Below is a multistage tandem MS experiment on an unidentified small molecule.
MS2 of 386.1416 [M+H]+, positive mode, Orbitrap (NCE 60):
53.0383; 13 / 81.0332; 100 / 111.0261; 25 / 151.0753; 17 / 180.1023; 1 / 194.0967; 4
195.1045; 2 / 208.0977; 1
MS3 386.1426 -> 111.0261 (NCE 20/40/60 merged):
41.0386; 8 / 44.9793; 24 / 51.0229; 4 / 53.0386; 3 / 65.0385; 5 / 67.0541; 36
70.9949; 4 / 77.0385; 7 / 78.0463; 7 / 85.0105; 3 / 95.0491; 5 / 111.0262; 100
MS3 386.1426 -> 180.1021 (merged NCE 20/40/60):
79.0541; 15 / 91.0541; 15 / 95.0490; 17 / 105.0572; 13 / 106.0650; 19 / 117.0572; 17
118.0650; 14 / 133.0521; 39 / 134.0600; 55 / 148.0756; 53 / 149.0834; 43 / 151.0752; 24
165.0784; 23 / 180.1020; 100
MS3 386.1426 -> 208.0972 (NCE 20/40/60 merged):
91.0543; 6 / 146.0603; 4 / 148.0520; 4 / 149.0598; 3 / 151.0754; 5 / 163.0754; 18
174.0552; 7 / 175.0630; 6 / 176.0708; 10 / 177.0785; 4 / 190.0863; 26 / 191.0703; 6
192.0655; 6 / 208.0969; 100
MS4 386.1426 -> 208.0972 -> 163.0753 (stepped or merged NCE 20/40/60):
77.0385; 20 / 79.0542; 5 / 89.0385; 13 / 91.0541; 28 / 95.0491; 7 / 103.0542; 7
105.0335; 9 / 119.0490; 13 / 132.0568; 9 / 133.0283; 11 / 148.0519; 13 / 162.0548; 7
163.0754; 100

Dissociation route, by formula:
C21H24NO4S+ -(C15H17NO4)-> C6H7S+
C21H24NO4S+ -(C11H10O2S)-> C10H14NO2+
C21H24NO4S+ -(C10H10OS)-> C11H14NO3+ -(CH3NO)-> C10H11O2+
{"formula": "C21H23NO4S", "smiles": "COc1ccc(CC(=O)N(CCc2cccs2)Cc2ccco2)cc1OC"}
